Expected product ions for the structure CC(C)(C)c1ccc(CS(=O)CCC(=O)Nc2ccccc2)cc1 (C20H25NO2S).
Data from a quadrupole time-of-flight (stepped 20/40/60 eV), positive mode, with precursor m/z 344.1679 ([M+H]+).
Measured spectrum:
Product m/z	intensity	assignment
147.1176	100	C11H15+
148.0764	67	C9H10NO+
132.0940	31	C10H12+
117.0703	27	C9H9+
119.0862	16	C9H11+
105.0702	13
94.0654	11	C6H8N+
106.0669	6
91.0544	5	C7H7+
107.0859	3
104.0623	2
131.0858	2	C10H11+
CCS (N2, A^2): 188.1
